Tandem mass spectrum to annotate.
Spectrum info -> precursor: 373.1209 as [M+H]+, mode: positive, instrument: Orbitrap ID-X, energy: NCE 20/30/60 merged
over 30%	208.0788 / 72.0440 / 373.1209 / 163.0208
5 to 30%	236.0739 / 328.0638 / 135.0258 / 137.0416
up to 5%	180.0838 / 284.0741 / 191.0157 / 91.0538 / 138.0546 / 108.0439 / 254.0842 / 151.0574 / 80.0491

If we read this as [M+H]+, the neutral should be 373.1209 - 1.0073 = 372.1136 Da.
Note: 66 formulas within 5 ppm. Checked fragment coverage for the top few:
C14H21ClN6O2S +0.3 ppm, 100%
C11H16N8O7 -1.5 ppm, 100%
C19H20N2O4S -2.0 ppm, 100%
In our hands C19H20N2O4S and C11H16N8O7 covered the product ions equally; we went with C19H20N2O4S (-2.0 ppm, RDBE 11).
Identify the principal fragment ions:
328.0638 C17H14NO4S+, loss of dimethylamine or ethylamine (C2H7N)
236.0739 C12H14NO2S+, loss of C7H7NO2
208.0788 C11H14NOS+, loss of C8H7NO3
163.0208 C9H7OS+, loss of C10H14N2O3
72.0440 C3H6NO+, loss of C16H15NO3S
Matched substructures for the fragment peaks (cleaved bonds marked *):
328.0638 *C(=O)c1cc2c(s1)CCC(C(=O)Nc1ccc3c(c1)OCO3)C2
236.0739 *C(=O)C1CCc2sc(C(=O)N(C)C)cc2C1
208.0788 *C1CCc2sc(C(=O)N(C)C)cc2C1
72.0440 *C(=O)N(C)C
Assigned: N5-(2H-1,3-BENZODIOXOL-5-YL)-N2,N2-DIMETHYL-4,5,6,7-TETRAHYDRO-1-BENZOTHIOPHENE-2,5-DICARBOXAMIDE / C19H20N2O4S / CN(C)C(=O)c1cc2c(s1)CCC(C(=O)Nc1ccc3c(c1)OCO3)C2
